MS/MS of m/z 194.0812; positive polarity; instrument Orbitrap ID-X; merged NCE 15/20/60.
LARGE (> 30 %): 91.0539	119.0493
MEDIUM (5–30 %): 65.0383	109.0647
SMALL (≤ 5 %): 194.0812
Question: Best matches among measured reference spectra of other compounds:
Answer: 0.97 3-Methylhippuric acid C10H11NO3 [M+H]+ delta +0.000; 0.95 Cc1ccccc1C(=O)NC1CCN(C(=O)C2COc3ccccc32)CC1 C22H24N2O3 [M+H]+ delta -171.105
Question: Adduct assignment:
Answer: [M+H]+
Question: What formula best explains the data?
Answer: C10H11NO3
Question: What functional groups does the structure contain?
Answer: carboxylic acid; amide; benzene ring
Question: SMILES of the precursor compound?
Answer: Cc1ccccc1C(=O)NCC(=O)O
Question: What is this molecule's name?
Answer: 2-Methylhippuric acid
